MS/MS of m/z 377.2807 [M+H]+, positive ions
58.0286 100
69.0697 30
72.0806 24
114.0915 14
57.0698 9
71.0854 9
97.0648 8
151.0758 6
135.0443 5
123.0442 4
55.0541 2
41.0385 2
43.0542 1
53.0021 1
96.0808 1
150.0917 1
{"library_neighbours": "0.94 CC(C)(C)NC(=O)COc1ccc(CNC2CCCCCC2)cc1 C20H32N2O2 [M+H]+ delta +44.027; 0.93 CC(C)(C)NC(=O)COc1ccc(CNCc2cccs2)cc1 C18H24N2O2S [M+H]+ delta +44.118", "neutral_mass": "376.2726", "formula": "C22H36N2O3", "diagnostic_ions": "57.0698 = butyl cation", "groups": "amide; secondary amine; benzene ring", "smiles": "CCOc1cc(CNC2CCC(C)CC2)ccc1OCC(=O)NC(C)(C)C", "name": "N-tert-butyl-2-(2-ethoxy-4-{[(4-methylcyclohexyl)amino]methyl}phenoxy)acetamide", "instrument": "Orbitrap ID-X", "collision_energy": "NCE 60"}
